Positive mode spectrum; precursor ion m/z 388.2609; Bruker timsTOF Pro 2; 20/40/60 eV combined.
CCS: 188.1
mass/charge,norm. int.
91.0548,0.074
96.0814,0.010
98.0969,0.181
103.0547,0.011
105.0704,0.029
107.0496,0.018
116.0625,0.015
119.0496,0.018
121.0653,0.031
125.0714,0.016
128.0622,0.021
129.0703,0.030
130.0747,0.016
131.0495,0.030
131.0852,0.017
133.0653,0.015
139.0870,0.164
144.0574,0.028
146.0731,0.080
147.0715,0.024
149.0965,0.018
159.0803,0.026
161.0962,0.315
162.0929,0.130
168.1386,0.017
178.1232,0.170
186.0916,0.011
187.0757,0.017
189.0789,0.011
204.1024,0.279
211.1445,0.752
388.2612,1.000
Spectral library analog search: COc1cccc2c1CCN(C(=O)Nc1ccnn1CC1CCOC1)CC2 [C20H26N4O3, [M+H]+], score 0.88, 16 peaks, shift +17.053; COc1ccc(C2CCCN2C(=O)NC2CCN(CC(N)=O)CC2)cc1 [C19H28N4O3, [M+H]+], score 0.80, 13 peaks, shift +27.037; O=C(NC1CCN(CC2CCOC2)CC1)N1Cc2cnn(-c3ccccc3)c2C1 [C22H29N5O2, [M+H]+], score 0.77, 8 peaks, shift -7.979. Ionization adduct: [M+H]+. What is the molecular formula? C22H33N3O3. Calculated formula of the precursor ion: C22H34N3O3+. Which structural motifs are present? methoxy; tertiary amine; urea; benzene ring; piperidine. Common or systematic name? 6-methoxy-N-{1-[(oxolan-3-yl)methyl]piperidin-4-yl}-2,3,4,5-tetrahydro-1H-3-benzazepine-3-carboxamide. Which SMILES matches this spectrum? COc1cccc2c1CCN(C(=O)NC1CCN(CC3CCOC3)CC1)CC2.
